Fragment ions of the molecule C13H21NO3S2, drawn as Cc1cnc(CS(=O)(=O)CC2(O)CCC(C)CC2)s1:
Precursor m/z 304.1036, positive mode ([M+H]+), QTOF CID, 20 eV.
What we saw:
strong (>30%): 113.0299 [C5H7NS+] 178.0000 [C5H8NO2S2+] 286.0937 [C13H20NO2S2+]
medium (5-30%): 109.1016 [C8H13+] 112.0219 [C5H6NS+] 179.9964 221.1235 222.1313 288.0901 304.1050 [C13H22NO3S2+]
weak (<5%): 115.0252 130.0325
CCS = 167.9
